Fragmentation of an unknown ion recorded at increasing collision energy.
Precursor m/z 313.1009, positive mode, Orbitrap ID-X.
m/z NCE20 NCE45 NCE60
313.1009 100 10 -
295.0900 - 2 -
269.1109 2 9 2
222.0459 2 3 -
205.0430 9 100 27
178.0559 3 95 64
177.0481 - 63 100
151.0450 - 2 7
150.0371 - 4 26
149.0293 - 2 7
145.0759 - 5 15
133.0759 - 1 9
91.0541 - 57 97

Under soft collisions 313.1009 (C17H17N2O2S+) leads; under hard collisions 177.0481 (C9H9N2S+) leads.
{"adduct": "[M+H]+", "fragments": "205.0430 C10H9N2OS+, 178.0559 C9H10N2S+, 177.0481 C9H9N2S+, 91.0541 C7H7+", "formula": "C17H16N2O2S", "smiles": "Cc1cc(C)c2c(N)c(C(=O)OCc3ccccc3)sc2n1"}
